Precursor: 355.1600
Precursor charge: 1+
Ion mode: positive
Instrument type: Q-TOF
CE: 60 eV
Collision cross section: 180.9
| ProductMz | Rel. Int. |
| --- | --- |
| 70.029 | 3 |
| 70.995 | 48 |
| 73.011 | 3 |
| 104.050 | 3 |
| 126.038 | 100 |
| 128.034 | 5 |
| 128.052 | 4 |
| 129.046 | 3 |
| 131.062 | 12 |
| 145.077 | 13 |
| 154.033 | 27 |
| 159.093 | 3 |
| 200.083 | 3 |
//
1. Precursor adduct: [M+H]+
2. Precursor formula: C19H23N4OS+
3. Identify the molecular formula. C19H22N4OS
4. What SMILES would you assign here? CCc1nc(C)c(C(=O)N2CCCN(c3ccccc3C#N)CC2)s1
5. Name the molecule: 2-[4-(2-ethyl-4-methyl-1,3-thiazole-5-carbonyl)-1,4-diazepan-1-yl]benzonitrile
